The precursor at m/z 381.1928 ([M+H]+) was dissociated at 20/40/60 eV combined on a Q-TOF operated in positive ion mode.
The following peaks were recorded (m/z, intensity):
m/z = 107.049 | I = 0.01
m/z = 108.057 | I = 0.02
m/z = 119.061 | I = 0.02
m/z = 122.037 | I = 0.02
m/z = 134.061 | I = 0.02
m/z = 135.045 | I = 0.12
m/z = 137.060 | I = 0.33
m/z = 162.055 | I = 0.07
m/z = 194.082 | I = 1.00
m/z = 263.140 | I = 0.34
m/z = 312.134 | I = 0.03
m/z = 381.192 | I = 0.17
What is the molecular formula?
C21H24N4O3
Structure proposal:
COc1ccc(CN2CCCC2c2nc3ccccc3[nH]2)cc1OCC(N)=O
